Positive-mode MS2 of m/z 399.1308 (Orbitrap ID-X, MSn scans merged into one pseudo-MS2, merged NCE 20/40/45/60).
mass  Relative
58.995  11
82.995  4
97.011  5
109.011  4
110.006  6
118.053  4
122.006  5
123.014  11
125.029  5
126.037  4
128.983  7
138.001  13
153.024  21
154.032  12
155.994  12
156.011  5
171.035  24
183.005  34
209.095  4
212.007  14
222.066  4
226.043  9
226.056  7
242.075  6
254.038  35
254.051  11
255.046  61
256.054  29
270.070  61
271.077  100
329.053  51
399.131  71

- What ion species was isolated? [M+H]+
- Computed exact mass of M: 398.1235
- Proposed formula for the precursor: C20H23N4OS2+
- Main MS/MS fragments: 329.053 C15H13N4OS2+, 58.995 C2H3S+
- The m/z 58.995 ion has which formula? C2H3S+
- What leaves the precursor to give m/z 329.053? C5H10
- Anyone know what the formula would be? C20H22N4OS2
- Calc. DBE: 12
- functional_groups: thioether; benzene ring; thiophene; pyrimidine
- Structural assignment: CCCCCSc1nnc2n(-c3ccccc3)c(=O)c3c(C)c(C)sc3n12
- So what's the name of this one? 2,3-dimethyl-8-(pentylsulfanyl)-5-phenylthieno[3,2-e][1,2,4]triazolo[4,3-a]pyrimidin-4(5H)-one
